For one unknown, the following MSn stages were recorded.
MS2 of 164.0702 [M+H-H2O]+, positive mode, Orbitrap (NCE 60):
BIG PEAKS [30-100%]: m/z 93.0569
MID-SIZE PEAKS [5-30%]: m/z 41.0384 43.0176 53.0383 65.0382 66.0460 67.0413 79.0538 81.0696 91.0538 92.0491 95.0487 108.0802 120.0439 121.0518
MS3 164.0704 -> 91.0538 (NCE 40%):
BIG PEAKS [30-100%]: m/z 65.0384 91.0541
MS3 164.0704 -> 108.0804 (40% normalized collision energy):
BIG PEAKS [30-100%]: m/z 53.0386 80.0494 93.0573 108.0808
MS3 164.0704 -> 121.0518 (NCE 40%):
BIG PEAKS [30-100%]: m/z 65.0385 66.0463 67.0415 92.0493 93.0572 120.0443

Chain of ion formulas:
C9H10NO2+ -(C2O2)-> C7H10N+
C9H10NO2+ -(C2H3O)-> C7H7NO+
{"formula": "C9H11NO3", "smiles": "CC(C)c1ccc(C(=O)O)c(=O)[nH]1"}
